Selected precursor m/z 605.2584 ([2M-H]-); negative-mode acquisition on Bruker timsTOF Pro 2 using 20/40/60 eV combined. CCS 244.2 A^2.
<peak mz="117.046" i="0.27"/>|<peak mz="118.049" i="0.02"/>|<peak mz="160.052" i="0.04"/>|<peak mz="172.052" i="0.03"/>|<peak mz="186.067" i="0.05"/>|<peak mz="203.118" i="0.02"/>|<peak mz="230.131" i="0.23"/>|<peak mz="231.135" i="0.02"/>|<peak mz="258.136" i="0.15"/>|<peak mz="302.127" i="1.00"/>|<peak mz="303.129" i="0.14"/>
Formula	C14H17N5O3
Fragments	302.127 C14H16N5O3-, 258.136 C13H16N5O-
Smiles	CC(C)CC(NC(=O)c1ccc(-n2cnnn2)cc1)C(=O)O
Name	(2S)-4-methyl-2-{[4-(1H-1,2,3,4-tetrazol-1-yl)phenyl]formamido}pentanoic acid
